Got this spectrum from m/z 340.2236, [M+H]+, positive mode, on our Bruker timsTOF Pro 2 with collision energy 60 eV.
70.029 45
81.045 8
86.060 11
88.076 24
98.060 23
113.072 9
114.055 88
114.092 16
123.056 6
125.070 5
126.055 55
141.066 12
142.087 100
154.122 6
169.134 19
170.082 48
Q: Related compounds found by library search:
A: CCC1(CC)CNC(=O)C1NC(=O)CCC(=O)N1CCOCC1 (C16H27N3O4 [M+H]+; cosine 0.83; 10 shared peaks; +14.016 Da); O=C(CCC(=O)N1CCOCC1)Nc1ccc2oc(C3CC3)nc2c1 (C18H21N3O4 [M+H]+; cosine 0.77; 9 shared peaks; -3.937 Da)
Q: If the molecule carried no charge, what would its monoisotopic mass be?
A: 339.2158
Q: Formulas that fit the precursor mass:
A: C17H29N3O4 (+1.5 ppm), C15H31F2N3OS (+2.2 ppm), C15H34FN3S2 (-4.4 ppm), C15H26FN7O (-5.8 ppm), C14H33N3O4S (-8.4 ppm); 23 CHNOPSFCl formulas within 10 ppm
Q: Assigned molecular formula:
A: C17H29N3O4
Q: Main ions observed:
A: 170.082 C8H12NO3+; 142.087 C7H12NO2+; 126.055 C6H8NO2+; 114.055 C5H8NO2+; 70.029 C3H4NO+
Q: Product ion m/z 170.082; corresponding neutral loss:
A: C9H18N2O
Q: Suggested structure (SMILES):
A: CC(C)CN1CCN(C(=O)CCC(=O)N2CCOCC2)C(C)C1=O
